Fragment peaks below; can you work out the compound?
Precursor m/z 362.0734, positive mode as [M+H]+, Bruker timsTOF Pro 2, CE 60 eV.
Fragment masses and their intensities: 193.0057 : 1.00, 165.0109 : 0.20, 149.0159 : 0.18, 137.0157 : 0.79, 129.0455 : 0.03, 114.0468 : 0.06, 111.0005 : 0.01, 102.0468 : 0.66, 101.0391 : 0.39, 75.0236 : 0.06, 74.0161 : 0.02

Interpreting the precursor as [M+H]+ gives M = 362.0734 - 1.0073, i.e. 361.0661 Da.
122 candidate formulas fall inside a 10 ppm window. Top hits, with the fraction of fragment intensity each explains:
C10H7F4N9O2 +0.7 ppm, 100%
C10H16ClN9S2 +0.7 ppm, 100%
C15H15N5O2S2 -1.6 ppm, 100%
C17H16ClN3O2S +2.6 ppm, 100%
No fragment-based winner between C17H16ClN3O2S and C10H7F4N9O2; C17H16ClN3O2S is assigned (+2.6 ppm, RDBE 11).
Key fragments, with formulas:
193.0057 C10H6ClO2+, loss of C7H11N3S
165.0109 C9H6ClO+, loss of C8H11N3OS
137.0157 C8H6Cl+, loss of C9H11N3O2S
102.0468 C8H6+, loss of C9H11ClN3O2S
101.0391 C8H5+, loss of C9H12ClN3O2S
Thus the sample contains 1-(5-chloro-3-methyl-1-benzofuran-2-carbonyl)-4-(1,3-thiazol-2-yl)piperazine (C17H16ClN3O2S), drawn as c1(C(=O)N2CCN(c3nccs3)CC2)oc2ccc(Cl)cc2c1C.
